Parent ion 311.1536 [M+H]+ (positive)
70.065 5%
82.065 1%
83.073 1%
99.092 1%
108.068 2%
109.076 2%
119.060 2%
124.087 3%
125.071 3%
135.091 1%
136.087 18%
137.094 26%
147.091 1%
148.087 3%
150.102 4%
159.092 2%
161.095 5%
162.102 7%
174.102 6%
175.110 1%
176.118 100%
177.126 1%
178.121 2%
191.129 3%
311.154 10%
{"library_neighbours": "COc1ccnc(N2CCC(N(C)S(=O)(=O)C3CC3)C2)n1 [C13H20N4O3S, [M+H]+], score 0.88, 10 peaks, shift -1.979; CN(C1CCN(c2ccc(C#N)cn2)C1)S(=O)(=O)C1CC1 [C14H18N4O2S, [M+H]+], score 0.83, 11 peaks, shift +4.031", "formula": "C14H22N4O2S", "groups": "sulfonamide; pyrrolidine; pyrimidine", "smiles": "Cc1cc(C)nc(N2CCC(N(C)S(=O)(=O)C3CC3)C2)n1", "instrument": "Orbitrap ID-X", "collision_energy": "NCE 45"}
